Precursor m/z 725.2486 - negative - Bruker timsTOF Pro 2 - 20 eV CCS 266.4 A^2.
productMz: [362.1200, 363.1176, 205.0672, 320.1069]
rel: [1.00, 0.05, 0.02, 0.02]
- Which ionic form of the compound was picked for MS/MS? [2M-H]-
- Write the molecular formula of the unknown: C18H17N7S
- Looking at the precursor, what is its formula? C36H33N14S2-
- Which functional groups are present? thioether, benzene ring
- Suggested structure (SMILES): CCc1ccc(-c2nc(SCc3nnnn3-c3ccccc3)n[nH]2)cc1
